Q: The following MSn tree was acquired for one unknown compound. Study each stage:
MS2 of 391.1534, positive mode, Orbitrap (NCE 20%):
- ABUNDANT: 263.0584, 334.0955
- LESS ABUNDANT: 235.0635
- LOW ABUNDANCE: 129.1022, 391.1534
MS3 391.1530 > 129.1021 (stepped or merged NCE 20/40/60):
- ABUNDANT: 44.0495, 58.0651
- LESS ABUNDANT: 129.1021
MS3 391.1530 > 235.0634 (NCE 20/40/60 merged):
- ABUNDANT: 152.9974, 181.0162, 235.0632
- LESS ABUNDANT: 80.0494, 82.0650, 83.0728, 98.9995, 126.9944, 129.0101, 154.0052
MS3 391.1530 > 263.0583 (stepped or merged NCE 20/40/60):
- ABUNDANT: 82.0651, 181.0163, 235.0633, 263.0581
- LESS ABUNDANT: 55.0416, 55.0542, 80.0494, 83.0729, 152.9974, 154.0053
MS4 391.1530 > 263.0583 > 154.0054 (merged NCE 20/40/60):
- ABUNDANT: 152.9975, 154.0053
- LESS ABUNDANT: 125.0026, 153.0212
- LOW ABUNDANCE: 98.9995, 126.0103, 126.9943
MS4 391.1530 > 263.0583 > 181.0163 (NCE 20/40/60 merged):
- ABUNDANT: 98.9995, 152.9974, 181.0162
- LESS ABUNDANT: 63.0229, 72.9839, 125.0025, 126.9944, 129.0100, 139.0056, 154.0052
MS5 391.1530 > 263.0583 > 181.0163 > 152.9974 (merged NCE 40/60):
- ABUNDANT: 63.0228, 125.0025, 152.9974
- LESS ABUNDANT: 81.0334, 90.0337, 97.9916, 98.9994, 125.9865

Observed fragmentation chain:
C19H24ClN4O3+ -(C13H11ClN2O2)-> C6H13N2O+
C19H24ClN4O3+ -(C7H12N2O2)-> C12H12ClN2O+
C19H24ClN4O3+ -(C6H12N2O)-> C13H12ClN2O2+ -(C6H7NO)-> C7H5ClNO+
C19H24ClN4O3+ -(C6H12N2O)-> C13H12ClN2O2+ -(C5H6O)-> C8H6ClN2O+ -(CH2N)-> C7H4ClNO+
Adduct: [M+H]+
Formula: C19H23ClN4O3
Smiles: CN(CC(=O)NC1CC1)C(=O)C1CCN(c2noc3ccc(Cl)cc23)CC1
